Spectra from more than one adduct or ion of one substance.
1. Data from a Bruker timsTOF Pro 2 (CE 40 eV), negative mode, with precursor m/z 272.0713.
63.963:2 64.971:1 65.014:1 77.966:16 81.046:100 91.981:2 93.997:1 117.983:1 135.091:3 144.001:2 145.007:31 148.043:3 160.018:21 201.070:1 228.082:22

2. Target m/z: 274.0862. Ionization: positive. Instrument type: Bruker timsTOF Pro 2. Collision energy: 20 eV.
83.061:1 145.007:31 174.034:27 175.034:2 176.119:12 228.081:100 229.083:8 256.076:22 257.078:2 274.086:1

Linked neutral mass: 273.0786 from 272.0713 as [M-H]-; 273.0789 from 274.0862 as [M+H]+
FORMULA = C10H15N3O4S
FRAGMENTS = from the [M-H]- precursor, 228.082 C9H14N3O2S-, 160.018 C4H6N3O2S-, 145.007 C4H5N2O2S-, 81.046 C4H5N2-, 77.966 NO2S-
SMILES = Cn1cc(S(=O)(=O)N2CCCC(C(=O)O)C2)cn1
NAME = 1-[(1-methyl-1H-pyrazol-4-yl)sulfonyl]piperidine-3-carboxylic acid
